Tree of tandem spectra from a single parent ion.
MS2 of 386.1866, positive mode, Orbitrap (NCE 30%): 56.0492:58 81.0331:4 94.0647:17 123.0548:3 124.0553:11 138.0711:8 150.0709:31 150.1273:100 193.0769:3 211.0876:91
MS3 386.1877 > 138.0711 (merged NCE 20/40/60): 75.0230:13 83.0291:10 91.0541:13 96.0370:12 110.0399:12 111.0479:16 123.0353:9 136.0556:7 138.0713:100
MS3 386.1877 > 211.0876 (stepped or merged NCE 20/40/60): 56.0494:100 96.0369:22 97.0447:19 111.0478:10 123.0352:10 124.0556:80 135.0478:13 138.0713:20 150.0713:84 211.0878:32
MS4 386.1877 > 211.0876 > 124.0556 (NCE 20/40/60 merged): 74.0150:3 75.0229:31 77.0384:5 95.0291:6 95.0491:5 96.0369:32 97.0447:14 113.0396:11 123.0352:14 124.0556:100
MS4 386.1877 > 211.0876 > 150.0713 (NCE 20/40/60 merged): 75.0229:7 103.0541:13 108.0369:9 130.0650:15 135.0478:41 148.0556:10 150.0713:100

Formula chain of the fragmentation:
C21H25FN3O3+ -(C13H16N2O3)-> C8H9FN+
C21H25FN3O3+ -(C11H13NO)-> C10H12FN2O2+ -(C3H5NO2)-> C7H7FN+
C21H25FN3O3+ -(C11H13NO)-> C10H12FN2O2+ -(CH3NO2)-> C9H9FN+
{"adduct": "[M+H]+", "formula": "C21H24FN3O3", "smiles": "CC(C)(C)c1ccc(NC(=O)NCC2CN(c3ccc(F)cc3)C(=O)O2)cc1"}
